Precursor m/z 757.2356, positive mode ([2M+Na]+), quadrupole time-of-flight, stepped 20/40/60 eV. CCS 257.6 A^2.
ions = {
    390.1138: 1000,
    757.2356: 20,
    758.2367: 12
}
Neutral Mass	367.1242
Formula	C21H21NO3S
Precursor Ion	C42H42N2NaO6S2+
Fragments	390.1138 C21H21NNaO3S+
